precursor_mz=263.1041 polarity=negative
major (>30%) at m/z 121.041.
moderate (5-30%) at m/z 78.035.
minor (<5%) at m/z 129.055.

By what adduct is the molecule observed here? [M-H]-. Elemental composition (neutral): C13H16N2O4. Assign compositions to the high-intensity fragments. 121.041 C6H5N2O-, 78.035 C5H4N-. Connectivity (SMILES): C(=O)(NCC1(C(=O)O)CCOCC1)c1ccncc1. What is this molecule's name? 4-{[(pyridin-4-yl)formamido]methyl}oxane-4-carboxylic acid. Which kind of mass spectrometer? Bruker timsTOF Pro 2. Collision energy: 40 eV. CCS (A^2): 160.5.
